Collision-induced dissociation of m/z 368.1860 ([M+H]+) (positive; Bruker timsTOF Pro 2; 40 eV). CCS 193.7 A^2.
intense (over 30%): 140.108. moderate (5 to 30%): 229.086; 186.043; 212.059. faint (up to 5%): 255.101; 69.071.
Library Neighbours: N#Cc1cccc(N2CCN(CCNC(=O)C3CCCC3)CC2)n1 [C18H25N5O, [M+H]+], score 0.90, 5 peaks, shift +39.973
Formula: C17H26ClN5O2
Smiles: COc1ncc(Cl)c(N2CCN(CCNC(=O)C3CCCC3)CC2)n1
